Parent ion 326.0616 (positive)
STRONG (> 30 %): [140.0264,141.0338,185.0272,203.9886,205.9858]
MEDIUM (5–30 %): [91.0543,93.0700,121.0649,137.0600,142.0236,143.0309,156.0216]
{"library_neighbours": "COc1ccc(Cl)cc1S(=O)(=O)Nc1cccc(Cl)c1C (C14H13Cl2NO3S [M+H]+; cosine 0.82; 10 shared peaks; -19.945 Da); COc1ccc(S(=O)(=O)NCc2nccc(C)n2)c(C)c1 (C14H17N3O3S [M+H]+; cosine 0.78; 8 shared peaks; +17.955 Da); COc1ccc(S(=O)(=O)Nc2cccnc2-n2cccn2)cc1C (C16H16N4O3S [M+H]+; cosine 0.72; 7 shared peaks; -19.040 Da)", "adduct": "[M+H]+", "candidate_formulas": "C14H8FN7S (-0.8 ppm), C8H16ClN7OS2 (-0.9 ppm), C15H16ClNO3S (+1.2 ppm), C11H14F2NO6P (+5.1 ppm); 83 CHNOPSFCl formulas within 10 ppm", "formula": "C15H16ClNO3S", "precursor_ion": "C15H17ClNO3S+", "fragments": "203.9886 C7H7ClNO2S+, 185.0272 C8H9O3S+, 140.0264 C7H7ClN+", "smiles": "COc1ccc(C)cc1S(=O)(=O)Nc1cccc(Cl)c1C", "instrument": "Bruker timsTOF Pro 2", "collision_energy": "20 eV", "ccs": "170.6"}
